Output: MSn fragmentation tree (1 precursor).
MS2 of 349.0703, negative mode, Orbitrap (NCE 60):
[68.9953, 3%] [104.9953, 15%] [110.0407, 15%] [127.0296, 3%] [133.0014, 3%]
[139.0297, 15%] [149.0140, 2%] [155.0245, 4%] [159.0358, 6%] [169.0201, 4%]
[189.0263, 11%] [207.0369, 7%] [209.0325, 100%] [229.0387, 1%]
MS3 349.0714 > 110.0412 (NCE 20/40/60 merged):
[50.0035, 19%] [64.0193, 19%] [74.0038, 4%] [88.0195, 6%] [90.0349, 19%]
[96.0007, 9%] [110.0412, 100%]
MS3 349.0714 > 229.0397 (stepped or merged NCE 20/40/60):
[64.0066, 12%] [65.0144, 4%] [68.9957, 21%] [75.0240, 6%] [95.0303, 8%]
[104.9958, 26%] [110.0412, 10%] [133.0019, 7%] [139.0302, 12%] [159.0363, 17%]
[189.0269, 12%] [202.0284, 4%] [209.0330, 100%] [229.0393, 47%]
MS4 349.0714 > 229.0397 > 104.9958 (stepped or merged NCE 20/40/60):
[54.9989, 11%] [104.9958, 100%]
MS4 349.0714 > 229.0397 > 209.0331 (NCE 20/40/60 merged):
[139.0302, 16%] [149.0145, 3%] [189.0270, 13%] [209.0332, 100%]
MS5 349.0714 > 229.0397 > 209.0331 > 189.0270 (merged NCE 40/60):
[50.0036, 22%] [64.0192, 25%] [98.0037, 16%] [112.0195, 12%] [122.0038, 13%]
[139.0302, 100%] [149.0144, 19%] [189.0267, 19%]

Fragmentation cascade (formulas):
C16H9F4N4O- -(C6H4N2O)-> C10H5F4N2- -(FH)-> C10H4F3N2- -(FH)-> C10H3F2N2-
Adduct	[M-H]-
Formula	C16H10F4N4O
Name	1-(2-fluorophenyl)-N-(pyridin-4-yl)-5-(trifluoromethyl)-1H-pyrazole-4-carboxamide
Smiles	O=C(Nc1ccncc1)c1cnn(-c2ccccc2F)c1C(F)(F)F
